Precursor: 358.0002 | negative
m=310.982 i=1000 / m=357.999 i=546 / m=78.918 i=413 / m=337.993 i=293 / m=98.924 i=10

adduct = [M-H]-
neutral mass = 359.0070
formula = C16H11BrFN3O
groups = amide, benzene ring, pyrazole, aryl fluoride, aryl bromide
smiles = O=C(Nc1ccc(Br)cc1F)c1cccc(-n2cccn2)c1
name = N-(4-bromo-2-fluorophenyl)-3-(1H-pyrazol-1-yl)benzamide
instrument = Bruker timsTOF Pro 2
collision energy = 20 eV
ccs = 186.6
